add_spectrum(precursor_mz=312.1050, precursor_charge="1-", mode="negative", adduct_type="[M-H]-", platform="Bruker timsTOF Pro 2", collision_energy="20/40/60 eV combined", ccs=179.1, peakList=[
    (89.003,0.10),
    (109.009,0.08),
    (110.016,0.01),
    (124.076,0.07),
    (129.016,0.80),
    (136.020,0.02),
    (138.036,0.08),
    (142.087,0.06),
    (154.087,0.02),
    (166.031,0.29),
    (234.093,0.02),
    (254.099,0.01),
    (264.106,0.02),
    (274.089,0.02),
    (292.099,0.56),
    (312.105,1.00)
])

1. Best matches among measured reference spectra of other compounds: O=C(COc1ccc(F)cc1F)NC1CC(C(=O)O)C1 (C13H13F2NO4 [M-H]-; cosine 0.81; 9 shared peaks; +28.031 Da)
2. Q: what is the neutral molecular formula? C15H17F2NO4
3. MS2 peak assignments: 292.099 C15H15FNO4-, 166.031 C8H5FNO2-, 129.016 C6H3F2O-
4. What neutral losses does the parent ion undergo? FH (hydrogen fluoride) to 292.099
5. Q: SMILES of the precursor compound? O=C(COc1ccc(F)cc1F)NC1CCC(C(=O)O)CC1
